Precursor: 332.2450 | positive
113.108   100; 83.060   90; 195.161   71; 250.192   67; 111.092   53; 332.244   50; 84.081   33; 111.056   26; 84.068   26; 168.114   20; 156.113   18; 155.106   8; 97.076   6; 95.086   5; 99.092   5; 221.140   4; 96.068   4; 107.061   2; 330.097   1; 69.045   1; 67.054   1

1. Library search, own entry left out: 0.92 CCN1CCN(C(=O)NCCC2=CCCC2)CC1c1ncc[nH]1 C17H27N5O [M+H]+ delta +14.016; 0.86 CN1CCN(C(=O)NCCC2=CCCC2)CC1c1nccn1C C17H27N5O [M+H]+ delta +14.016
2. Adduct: [M+H]+
3. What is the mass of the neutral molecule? 331.2372
4. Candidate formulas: C18H29N5O (+1.5 ppm), C17H33NO5 (+5.6 ppm), C15H33N5OS (-8.6 ppm); 9 CHNOPSFCl formulas within 10 ppm
5. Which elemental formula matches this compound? C18H29N5O
6. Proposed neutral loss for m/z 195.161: C8H11NO
7. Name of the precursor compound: N-[2-(cyclopent-1-en-1-yl)ethyl]-4-ethyl-3-(1-methyl-1H-imidazol-2-yl)piperazine-1-carboxamide
8. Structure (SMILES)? CCN1CCN(C(=O)NCCC2=CCCC2)CC1c1nccn1C
9. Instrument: Bruker timsTOF Pro 2
10. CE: 20/40/60 eV combined
11. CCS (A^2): 181.2
